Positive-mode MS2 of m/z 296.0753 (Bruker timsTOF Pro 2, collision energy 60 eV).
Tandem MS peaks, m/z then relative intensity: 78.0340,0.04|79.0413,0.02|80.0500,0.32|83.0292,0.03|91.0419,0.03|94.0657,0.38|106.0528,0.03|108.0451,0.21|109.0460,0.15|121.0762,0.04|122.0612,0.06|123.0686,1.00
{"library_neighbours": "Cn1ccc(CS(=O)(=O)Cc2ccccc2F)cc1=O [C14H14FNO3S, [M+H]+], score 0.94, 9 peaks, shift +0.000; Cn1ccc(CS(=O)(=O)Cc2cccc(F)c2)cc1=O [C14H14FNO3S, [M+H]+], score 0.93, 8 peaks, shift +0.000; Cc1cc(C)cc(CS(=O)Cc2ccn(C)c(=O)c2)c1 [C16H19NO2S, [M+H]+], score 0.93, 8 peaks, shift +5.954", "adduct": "[M+H]+", "formula": "C14H14FNO3S", "groups": "sulfone; benzene ring; pyridine; aryl fluoride", "smiles": "Cn1ccc(CS(=O)(=O)Cc2ccc(F)cc2)cc1=O", "name": "4-{[(4-fluorophenyl)methanesulfonyl]methyl}-1-methyl-1,2-dihydropyridin-2-one"}
